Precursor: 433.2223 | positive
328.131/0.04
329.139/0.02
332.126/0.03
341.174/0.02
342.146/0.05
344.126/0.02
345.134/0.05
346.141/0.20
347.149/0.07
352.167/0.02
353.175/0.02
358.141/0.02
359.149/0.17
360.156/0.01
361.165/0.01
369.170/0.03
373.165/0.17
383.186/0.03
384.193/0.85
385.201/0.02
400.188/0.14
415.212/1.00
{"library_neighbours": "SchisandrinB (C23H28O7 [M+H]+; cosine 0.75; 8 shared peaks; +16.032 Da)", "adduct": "[M+H]+", "neutral_mass": "432.2148", "formula": "C24H32O7", "class": "Phenylpropanoids and polyketides > Tannins > Hydrolyzable tannins", "np_class": "Shikimates and Phenylpropanoids; Lignans; Dibenzocyclooctadienes lignans", "name": "Schisandrin", "smiles": "COc1cc2c(c(OC)c1OC)-c1c(cc(OC)c(OC)c1OC)CC(C)(O)C(C)C2", "reported_from": "Schisandra chinensis, Schisandra rubriflora, among others", "instrument": "Orbitrap ID-X", "collision_energy": "NCE 20%"}
